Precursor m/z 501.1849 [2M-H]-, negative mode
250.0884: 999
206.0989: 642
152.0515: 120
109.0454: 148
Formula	C13H14FNO3
Smiles	Cc1ccc(C(=O)N2CCC(C(=O)O)C2)cc1F
Instrument	Bruker timsTOF Pro 2
Collision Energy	stepped 20/40/60 eV
Ccs	218.0
